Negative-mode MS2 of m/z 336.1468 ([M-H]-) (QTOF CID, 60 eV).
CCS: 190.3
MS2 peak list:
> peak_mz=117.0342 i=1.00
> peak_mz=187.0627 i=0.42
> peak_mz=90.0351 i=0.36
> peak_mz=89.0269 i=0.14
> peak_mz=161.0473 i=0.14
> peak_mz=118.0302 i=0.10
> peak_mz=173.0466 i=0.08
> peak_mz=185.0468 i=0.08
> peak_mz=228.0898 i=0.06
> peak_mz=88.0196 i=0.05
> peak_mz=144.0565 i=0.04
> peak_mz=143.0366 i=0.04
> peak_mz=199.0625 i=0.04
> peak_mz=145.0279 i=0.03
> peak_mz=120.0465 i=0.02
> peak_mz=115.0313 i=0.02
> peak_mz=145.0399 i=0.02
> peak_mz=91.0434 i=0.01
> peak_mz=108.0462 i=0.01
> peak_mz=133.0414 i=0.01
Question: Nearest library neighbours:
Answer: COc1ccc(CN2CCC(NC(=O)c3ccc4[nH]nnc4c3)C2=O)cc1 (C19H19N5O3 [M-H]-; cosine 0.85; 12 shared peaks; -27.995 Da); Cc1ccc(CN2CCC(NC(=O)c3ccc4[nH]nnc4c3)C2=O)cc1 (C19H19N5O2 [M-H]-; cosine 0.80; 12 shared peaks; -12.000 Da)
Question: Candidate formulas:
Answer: C18H19N5O2 (+0.6 ppm), C15H25F2NO3S (+5.2 ppm), C10H23F4N5OS (-5.5 ppm); 37 CHNOPSFCl formulas within 10 ppm
Question: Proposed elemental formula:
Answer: C18H19N5O2
Question: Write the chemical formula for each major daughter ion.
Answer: 187.0627 C9H7N4O-, 117.0342 C8H5O-, 90.0351 C6H4N-
Question: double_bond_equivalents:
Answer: 12
Question: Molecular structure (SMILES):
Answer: COc1ccccc1N1CCC(NC(=O)c2ccc3[nH]nnc3c2)C1
